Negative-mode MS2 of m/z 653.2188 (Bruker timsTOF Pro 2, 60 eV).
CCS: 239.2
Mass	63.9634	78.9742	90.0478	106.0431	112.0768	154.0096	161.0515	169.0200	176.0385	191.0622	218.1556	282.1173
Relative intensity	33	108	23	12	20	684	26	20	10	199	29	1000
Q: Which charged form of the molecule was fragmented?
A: [2M-H]-
Q: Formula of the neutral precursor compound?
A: C15H21NO5S
Q: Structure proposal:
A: COC1CCCCC1NS(=O)(=O)c1ccc(CC(=O)O)cc1
Q: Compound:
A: 2-(4-{[(1S,2S)-2-methoxycyclohexyl]sulfamoyl}phenyl)acetic acid
